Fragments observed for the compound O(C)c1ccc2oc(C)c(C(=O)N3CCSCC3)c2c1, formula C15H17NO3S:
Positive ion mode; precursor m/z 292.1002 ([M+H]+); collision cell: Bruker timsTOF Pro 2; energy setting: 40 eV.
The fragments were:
- Big peaks (> 30 %): 189.056
- Mid-size peaks (5–30 %): 133.066, 161.061, 174.032
- Small peaks (≤ 5 %): 118.042, 146.037
CCS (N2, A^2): 166.9
